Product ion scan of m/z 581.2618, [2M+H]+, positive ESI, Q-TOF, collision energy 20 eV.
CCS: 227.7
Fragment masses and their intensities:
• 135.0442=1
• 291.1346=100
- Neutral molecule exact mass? 290.1267
- Which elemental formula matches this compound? C15H18N2O4
- Deduced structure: CN1CCC(C(=O)NCc2cccc3c2OCO3)CC1=O
